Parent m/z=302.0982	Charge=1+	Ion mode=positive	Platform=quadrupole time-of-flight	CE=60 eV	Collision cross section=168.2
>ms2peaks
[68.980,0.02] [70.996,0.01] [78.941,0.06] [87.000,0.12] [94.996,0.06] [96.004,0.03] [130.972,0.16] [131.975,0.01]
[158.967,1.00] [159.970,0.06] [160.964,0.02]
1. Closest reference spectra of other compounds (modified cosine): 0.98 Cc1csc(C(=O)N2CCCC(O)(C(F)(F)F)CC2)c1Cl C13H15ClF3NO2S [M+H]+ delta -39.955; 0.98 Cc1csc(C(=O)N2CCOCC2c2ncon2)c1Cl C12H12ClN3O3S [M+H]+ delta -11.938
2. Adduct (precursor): [M+H]+
3. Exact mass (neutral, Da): 301.0903
4. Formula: C14H20ClNO2S
5. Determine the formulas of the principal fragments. 158.967 C6H4ClOS+; 130.972 C5H4ClS+; 94.996 C5H3S+
6. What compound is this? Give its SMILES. CCCC1(O)CCN(C(=O)c2scc(C)c2Cl)CC1
